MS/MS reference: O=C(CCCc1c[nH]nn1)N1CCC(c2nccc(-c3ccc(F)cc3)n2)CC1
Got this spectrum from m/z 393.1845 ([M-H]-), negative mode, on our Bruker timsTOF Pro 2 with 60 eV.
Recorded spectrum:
(81.0339 36)[C5H5O-]  (81.0460 22)[C4H5N2-]  (82.0415 50)[C3H4N3-]  (94.0298 12)  (94.0410 8)[C4H4N3-]  (106.0299 14)  (107.0379 37)  (108.0193 9)  (108.0453 30)[C6H6NO-]  (108.0571 100)[C5H6N3-]  (118.0414 17)[C6H4N3-]  (136.0513 69)[C6H6N3O-]
Ion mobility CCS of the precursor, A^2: 193.8
